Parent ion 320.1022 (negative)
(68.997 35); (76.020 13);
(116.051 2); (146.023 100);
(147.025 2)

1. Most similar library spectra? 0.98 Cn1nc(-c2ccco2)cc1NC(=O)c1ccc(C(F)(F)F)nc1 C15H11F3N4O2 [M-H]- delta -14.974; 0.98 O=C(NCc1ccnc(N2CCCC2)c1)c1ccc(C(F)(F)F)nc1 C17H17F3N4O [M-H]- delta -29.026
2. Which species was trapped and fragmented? [M-H]-
3. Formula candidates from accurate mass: C12H20ClN3O5 (+1.0 ppm), C13H24ClN3S2 (-1.7 ppm), C16H14F3N3O (+1.8 ppm), C10H19ClF3N3O3 (+8.6 ppm); 50 CHNOPSFCl formulas within 10 ppm
4. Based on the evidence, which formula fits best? C16H14F3N3O
5. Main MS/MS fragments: 146.023 C6H3F3N-, 68.997 CF3-
6. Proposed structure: NC1c2ccccc2CC1NC(=O)c1ccc(C(F)(F)F)nc1
7. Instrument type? Bruker timsTOF Pro 2
8. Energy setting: 60 eV
9. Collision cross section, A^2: 171.6
